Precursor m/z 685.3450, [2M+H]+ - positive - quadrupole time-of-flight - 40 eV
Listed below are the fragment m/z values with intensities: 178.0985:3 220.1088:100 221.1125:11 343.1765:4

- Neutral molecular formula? C18H22N4O3
- Structural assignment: Cc1ccc(O)c(NC(=O)C2CCC(=O)N(C)C2c2cnn(C)c2)c1
